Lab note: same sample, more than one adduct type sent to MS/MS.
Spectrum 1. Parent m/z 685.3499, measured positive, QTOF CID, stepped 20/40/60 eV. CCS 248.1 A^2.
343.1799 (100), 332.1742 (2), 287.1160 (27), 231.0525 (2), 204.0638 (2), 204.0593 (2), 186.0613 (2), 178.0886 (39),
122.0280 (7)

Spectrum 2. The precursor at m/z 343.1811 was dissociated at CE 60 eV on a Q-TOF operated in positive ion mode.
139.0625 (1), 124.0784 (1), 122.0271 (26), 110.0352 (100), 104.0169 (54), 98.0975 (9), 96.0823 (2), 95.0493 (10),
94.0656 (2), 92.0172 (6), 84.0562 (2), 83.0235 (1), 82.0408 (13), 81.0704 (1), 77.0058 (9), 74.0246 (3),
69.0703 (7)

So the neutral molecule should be 342.1713 from 685.3499 as [2M+H]+, 342.1738 from 343.1811 as [M+H]+.
{"formula": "C15H26N4O3S", "fragments": "from the [M+H]+ precursor, 122.0271 C3H8NO2S+; 110.0352 C4H4N3O+; 104.0169 C3H6NOS+; 95.0493 C6H7O+; 82.0408 C3H4N3+", "smiles": "c1(NC(=O)N2CCC(C)(C)S(=O)(=O)CC2)cnn(C(C)(C)C)c1"}
